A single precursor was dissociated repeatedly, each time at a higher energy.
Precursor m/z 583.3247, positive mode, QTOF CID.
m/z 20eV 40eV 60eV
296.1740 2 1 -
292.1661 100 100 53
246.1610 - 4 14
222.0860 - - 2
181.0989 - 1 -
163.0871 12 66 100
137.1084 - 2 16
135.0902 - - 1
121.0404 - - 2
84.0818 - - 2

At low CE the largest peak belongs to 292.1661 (C15H22N3O3+); by high CE, 163.0871 (C9H11N2O+) is largest.
- How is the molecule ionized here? [2M+H]+
- Assigned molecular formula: C15H21N3O3
- SMILES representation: CC1CCn2ncc(C(=O)NC(CC3CC3)C(=O)O)c2C1
